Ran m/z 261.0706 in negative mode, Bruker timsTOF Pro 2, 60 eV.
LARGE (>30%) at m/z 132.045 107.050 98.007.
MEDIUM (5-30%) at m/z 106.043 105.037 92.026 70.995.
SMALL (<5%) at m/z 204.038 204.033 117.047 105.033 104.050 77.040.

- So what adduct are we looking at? [M-H]-
- So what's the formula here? C13H14N2O2S
- Translate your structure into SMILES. Cc1ccc(O)c(C(=O)NCc2nc(C)cs2)c1
